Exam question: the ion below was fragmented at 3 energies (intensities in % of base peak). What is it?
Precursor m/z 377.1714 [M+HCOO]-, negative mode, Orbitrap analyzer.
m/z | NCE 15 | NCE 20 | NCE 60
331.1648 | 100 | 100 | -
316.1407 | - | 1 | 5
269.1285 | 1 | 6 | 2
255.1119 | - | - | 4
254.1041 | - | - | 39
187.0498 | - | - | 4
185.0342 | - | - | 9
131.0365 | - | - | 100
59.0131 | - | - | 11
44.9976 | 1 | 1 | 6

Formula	C18H24N2O4
Smiles	COc1ccc2cc(C(=O)NCC3(OCCO)CCCC3)[nH]c2c1
